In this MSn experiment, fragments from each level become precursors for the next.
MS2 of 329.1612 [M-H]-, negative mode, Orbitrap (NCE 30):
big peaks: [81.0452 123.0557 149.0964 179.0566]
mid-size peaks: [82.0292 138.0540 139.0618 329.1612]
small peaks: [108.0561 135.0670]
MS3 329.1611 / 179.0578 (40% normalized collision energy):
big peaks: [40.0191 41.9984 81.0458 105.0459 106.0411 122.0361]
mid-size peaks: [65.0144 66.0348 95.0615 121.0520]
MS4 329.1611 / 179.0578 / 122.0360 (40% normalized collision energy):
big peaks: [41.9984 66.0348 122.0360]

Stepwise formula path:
C17H21N4O3-, minus C10H14O gives C7H7N4O2-, minus C2H3NO gives C5H4N3O-
Q: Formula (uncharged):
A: C17H22N4O3
Q: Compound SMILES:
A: c1cc(C)cc(OCC(=O)NNC(=O)c2cc(C)[nH]n2)c1C(C)C
Q: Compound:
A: N'-[(2-isopropyl-5-methylphenoxy)acetyl]-3-methyl-1H-pyrazole-5-carbohydrazide
